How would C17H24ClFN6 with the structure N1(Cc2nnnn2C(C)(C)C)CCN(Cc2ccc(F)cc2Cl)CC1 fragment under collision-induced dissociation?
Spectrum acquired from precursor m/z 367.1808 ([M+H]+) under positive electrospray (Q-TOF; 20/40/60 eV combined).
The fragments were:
pk 241.091 999, pk 143.006 865, pk 367.181 239, pk 311.119 116, pk 198.048 101, pk 70.065 82
